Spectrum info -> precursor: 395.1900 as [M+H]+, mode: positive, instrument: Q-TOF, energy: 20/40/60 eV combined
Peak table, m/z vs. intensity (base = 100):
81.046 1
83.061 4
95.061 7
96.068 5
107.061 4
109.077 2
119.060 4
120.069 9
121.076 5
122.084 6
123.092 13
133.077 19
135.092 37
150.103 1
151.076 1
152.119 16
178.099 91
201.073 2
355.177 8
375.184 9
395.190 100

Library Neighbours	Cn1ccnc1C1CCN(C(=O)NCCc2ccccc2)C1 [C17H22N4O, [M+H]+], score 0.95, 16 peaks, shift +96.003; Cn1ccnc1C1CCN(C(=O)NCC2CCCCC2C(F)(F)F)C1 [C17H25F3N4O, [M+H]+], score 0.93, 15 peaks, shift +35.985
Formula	C19H24F2N4O3
Smiles	c1cc(OC)c(OC(F)F)cc1CCNC(=O)N1CCC(c2nccn2C)C1
